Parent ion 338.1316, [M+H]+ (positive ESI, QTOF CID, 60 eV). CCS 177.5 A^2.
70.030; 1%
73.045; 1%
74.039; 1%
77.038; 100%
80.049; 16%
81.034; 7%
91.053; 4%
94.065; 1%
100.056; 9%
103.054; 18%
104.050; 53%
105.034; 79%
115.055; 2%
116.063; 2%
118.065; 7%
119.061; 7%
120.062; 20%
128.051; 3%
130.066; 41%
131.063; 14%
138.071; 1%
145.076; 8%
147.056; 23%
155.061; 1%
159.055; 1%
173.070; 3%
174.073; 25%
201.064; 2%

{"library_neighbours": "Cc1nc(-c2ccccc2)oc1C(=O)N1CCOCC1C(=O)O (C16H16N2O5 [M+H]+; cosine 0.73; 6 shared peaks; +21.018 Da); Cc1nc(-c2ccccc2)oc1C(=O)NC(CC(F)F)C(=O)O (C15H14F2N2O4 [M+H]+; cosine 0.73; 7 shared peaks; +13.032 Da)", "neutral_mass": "337.1238", "formula": "C16H17F2N3O3", "precursor_ion": "C16H18F2N3O3+", "fragments": "174.073 C8H10F2NO+; 147.056 C8H7N2O+; 77.038 C6H5+", "smiles": "O=C(CCc1nnc(-c2ccccc2)o1)N1CC(F)(F)CC1CO"}
